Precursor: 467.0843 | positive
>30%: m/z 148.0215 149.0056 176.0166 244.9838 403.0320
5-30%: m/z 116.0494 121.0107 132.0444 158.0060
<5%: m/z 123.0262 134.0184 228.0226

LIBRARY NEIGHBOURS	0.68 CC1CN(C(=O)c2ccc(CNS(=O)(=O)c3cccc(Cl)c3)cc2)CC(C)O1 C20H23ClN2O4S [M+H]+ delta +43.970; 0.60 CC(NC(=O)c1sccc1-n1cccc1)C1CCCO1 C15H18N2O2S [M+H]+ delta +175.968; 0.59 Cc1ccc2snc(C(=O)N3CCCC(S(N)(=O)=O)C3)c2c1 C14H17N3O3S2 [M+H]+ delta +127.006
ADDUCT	[M+H]+
NEUTRAL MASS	466.0769
FORMULA	C22H18N4O4S2
FRAGMENTS	403.0320 C20H11N4O2S2+; 158.0060 C9H4NS+
SMILES	COC(=O)Nc1sc(-c2nc(-c3ccccc3)c(NC(=O)OC)s2)nc1-c1ccccc1
INSTRUMENT	Orbitrap ID-X
COLLISION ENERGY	NCE 60
